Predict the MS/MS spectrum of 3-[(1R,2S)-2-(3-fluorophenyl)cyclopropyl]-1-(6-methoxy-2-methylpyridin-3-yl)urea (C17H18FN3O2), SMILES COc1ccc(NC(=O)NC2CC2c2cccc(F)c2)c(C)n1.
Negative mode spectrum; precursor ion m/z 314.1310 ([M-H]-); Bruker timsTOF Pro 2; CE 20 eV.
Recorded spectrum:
122.0485, 0.98 [C6H6N2O-]
137.0721, 1.00 [C7H9N2O-]
148.0568, 0.09 [C9H7FN-]
150.0721, 0.33 [C9H9FN-]
176.0511, 0.21
314.1304, 0.04 [C17H17FN3O2-]
CCS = 193.4
